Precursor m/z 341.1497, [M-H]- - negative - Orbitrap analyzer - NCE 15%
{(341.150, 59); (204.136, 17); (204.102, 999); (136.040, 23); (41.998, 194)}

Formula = C19H22N2O4
Precursor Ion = C19H21N2O4-
Smiles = CC(O)(CCc1ccccc1)CNC(=O)Nc1ccc2c(c1)OCO2
